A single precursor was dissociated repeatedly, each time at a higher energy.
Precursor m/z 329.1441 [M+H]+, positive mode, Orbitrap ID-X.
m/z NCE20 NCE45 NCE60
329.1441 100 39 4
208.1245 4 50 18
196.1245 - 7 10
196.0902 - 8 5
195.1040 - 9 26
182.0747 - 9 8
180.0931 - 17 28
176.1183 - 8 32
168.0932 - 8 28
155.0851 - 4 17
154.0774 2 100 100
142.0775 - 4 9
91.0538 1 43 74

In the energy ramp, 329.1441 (C14H22FN4O2S+) starts as the base peak and 154.0774 (C7H9FN3+) ends as it.
Question: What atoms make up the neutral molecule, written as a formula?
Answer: C14H21FN4O2S
Question: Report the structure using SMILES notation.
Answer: CCc1ncnc(N2CCC(NS(=O)(=O)C3CC3)CC2)c1F
Question: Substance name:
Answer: N-[1-(6-ethyl-5-fluoropyrimidin-4-yl)piperidin-4-yl]cyclopropanesulfonamide
